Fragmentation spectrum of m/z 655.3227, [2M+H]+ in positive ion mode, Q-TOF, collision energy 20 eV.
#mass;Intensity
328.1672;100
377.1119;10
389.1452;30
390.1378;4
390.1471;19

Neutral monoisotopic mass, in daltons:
327.1583
Write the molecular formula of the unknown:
C18H21N3O3
Determine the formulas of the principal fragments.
328.1672 C18H22N3O3+
